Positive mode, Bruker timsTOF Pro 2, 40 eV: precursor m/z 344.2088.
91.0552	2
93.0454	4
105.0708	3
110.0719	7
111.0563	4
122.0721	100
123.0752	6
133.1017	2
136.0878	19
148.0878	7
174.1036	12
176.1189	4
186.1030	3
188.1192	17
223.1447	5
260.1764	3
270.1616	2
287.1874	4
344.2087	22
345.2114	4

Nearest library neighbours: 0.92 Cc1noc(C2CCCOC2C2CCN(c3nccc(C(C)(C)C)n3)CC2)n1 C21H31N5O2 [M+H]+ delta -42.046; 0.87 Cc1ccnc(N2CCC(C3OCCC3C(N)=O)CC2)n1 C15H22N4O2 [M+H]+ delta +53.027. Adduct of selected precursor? [M+H]+. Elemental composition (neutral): C18H25N5O2. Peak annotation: 223.1447 C12H19N2O2+; 188.1192 C11H14N3+; 174.1036 C10H12N3+; 148.0878 C8H10N3+; 136.0878 C7H10N3+; 122.0721 C6H8N3+; 111.0563 C5H7N2O+; 110.0719 C5H8N3+. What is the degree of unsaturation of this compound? 9. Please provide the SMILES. C1CCOC(C2CCN(c3nccc(C)n3)CC2)C1c1nc(C)no1.
